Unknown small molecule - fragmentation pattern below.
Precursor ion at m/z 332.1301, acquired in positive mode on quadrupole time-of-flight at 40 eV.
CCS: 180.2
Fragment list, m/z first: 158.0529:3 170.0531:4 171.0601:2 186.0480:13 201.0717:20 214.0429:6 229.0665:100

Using [M+H]+, the arithmetic 332.1301 - 1.0073 gives 331.1228 Da for M.
Formula: C18H18FNO4, +2.5 ppm, RDBE 10 (one of 59 candidates at 10 ppm).
Product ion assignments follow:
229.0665 C14H10FO2+, loss of C4H9NO2
214.0429 C13H7FO2+, loss of C5H12NO2
201.0717 C13H10FO+, loss of C5H9NO3
186.0480 C12H7FO+, loss of C6H12NO3
170.0531 C12H7F+, loss of C6H12NO4
Fragment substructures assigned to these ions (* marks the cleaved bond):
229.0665 *C(=O)c1ccc(-c2ccc(OC)cc2)cc1F
214.0429 *Oc1ccc(-c2ccc(C(*)=O)c(F)c2)cc1
201.0717 *c1ccc(-c2ccc(OC)cc2)cc1F
186.0480 *Oc1ccc(-c2ccc(*)c(F)c2)cc1
The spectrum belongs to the C18H18FNO4 compound COC(=O)CCNC(=O)c1ccc(-c2ccc(OC)cc2)cc1F.
